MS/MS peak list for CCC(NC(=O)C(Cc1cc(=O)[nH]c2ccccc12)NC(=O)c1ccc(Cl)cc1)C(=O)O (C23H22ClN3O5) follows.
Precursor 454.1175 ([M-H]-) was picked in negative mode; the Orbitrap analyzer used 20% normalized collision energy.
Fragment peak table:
5-30% at m/z 172.0751 198.0543 212.1064 227.1174 351.0513 454.1149.
30-100% at m/z 255.1120 299.1016.
